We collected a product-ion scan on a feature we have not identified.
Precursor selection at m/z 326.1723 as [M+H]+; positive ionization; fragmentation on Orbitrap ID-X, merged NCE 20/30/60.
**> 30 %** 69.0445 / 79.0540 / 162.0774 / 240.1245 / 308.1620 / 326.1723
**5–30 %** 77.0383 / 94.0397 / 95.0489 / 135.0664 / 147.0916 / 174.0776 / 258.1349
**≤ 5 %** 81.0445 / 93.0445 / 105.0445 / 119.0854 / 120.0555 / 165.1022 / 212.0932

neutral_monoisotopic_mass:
325.1651
Can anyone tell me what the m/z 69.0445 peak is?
C3H5N2+
Formula:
C16H19N7O
Give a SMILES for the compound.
OC1CC(Cn2cccn2)CC1Nc1nccc(-n2ccnc2)n1
